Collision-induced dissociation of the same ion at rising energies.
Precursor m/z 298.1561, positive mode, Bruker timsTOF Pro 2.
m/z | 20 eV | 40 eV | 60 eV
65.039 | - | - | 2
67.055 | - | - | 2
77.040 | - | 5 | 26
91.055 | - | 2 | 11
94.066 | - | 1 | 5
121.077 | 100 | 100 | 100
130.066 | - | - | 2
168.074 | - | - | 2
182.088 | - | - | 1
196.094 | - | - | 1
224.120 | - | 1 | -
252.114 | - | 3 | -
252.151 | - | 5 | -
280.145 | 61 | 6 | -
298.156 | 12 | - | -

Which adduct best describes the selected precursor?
[M+H]+
From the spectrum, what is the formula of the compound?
C17H19N3O2
Proposed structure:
O=C(O)c1cccc2c1CCCN2Cc1cc2n(n1)CCC2
